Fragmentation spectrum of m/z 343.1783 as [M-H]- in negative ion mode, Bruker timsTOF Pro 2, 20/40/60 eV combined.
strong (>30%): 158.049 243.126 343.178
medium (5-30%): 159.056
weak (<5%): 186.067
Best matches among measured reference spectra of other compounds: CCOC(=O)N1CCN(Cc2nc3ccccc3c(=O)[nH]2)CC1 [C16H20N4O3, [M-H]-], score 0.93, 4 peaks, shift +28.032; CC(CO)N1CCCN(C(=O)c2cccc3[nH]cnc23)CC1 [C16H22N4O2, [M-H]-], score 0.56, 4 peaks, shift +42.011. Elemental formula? C18H24N4O3. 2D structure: C(C)(C)(C)OC(=O)N1CCN(Cc2nc3ccccc3c(=O)[nH]2)CC1.
